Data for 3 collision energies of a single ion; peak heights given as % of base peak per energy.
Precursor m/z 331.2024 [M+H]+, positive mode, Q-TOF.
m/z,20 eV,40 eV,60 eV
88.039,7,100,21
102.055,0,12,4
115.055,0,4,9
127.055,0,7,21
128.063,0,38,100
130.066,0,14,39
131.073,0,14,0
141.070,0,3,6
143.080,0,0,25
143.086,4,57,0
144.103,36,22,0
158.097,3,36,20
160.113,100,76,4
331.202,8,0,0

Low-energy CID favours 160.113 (C11H14N+), whereas high-energy CID favours 128.063 (C10H8+).
{"formula": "C19H26N2O3", "smiles": "COC(=O)NC(CC(C)C)C(=O)N1Cc2ccccc2C2(CC2)C1", "name": "methyl N-(1-{2',3'-dihydro-1'H-spiro[cyclopropane-1,4'-isoquinolin]-2'-yl}-4-methyl-1-oxopentan-2-yl)carbamate"}
